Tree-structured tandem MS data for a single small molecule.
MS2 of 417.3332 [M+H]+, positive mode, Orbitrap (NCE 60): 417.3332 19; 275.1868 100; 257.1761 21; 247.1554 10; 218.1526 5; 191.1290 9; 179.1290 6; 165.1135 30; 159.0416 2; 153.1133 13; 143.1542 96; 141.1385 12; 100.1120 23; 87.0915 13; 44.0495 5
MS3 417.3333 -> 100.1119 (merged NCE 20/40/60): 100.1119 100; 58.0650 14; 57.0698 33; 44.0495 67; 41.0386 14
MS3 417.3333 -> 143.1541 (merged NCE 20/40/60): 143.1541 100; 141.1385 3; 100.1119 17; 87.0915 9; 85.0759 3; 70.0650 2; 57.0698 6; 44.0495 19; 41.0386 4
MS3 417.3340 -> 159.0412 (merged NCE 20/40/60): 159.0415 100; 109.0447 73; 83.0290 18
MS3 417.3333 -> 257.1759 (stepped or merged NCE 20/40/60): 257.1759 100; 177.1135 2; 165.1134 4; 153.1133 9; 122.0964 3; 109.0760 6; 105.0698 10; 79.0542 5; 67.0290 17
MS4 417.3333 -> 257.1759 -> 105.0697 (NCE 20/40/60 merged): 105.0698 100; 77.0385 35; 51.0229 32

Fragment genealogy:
C23H41N6O+ -(C17H27N5O)-> C6H14N+
C23H41N6O+ -(C15H22N4O)-> C8H19N2+
C23H41N6O+ -(C8H20N2O)-> C15H21N4+ -(C7H12N4)-> C8H9+
formula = C23H40N6O
smiles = CCCCN1CCN(C(=O)CCC2CCN(c3cc(NCCC)ncn3)CC2)CC1
name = 1-(4-BUTYLPIPERAZIN-1-YL)-3-{1-[6-(PROPYLAMINO)PYRIMIDIN-4-YL]PIPERIDIN-4-YL}PROPAN-1-ONE
